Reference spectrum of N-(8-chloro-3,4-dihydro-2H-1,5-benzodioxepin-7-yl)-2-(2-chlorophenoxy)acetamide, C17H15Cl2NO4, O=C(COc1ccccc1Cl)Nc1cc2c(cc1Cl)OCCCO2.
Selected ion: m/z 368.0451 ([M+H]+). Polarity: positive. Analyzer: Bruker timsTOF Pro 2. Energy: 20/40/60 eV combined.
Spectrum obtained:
# Major, over 30%
368.0450	212.0476	206.0815	205.0738	149.0477	141.0110
# Moderate, 5 to 30%
241.0499	148.0399
Collision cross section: 183.1
